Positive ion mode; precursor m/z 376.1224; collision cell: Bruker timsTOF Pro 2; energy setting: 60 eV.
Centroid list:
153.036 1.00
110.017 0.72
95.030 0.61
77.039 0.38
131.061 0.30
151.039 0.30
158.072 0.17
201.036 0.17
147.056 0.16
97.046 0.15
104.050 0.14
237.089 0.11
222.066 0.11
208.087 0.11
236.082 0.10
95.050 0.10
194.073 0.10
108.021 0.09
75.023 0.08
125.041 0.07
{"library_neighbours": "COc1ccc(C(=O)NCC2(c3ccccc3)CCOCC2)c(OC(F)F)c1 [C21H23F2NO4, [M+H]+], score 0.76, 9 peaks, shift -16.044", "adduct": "[M+H]+", "neutral_mass": "375.1143", "candidate_formulas": "C17H15F2N5O3 (+2.2 ppm), C14H28Cl2NO4P (+4.9 ppm), C18H22N3O2PS (-5.1 ppm), C12H21F4N5S2 (-6.2 ppm), C17H21N5OS2 (-9.7 ppm); 107 CHNOPSFCl formulas within 10 ppm", "formula": "C17H15F2N5O3", "groups": "amide, methoxy, benzene ring", "smiles": "COc1ccc(C(=O)Nc2cc(-n3cnnn3)ccc2C)c(OC(F)F)c1", "name": "2-(difluoromethoxy)-4-methoxy-N-[2-methyl-5-(1H-1,2,3,4-tetrazol-1-yl)phenyl]benzamide"}
